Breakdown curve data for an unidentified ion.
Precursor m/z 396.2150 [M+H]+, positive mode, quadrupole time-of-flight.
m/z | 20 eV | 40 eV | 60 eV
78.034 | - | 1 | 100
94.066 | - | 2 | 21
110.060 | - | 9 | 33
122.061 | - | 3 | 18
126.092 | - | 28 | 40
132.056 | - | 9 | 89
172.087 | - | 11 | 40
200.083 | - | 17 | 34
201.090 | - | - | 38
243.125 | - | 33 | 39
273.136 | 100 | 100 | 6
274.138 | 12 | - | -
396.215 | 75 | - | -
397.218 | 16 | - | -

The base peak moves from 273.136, C14H17N4O2+, at the lowest energy to 78.034, C5H4N+, at the highest.
{"fragments": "273.136 C14H17N4O2+, 243.125 C13H15N4O+, 200.083 C11H10N3O+, 172.087 C10H10N3+, 132.056 C7H6N3+, 126.092 C7H12NO+, 110.060 C6H8NO+, 94.066 C6H8N+", "formula": "C20H25N7O2", "smiles": "COC1(c2nc(-c3ccccn3)no2)CCN(Cc2nnc(C)n2C2CC2)CC1"}
